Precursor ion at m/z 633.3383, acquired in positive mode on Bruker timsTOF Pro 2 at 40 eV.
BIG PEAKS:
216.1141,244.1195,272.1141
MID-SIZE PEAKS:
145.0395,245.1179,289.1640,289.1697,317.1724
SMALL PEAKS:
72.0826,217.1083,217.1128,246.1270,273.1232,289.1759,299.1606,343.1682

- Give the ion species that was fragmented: [2M+H]+
- Calc. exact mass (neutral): 316.1648
- Deduce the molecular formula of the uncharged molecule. C15H20N6O2
- Elemental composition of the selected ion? C30H41N12O4+
- List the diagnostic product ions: 72.0826 = valine immonium
- Structure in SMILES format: CCNC(=O)C(NC(=O)c1cncc(-n2ccnn2)c1)C(C)C
- Record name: (2S)-N-ethyl-3-methyl-2-{[5-(1H-1,2,3-triazol-1-yl)pyridin-3-yl]formamido}butanamide
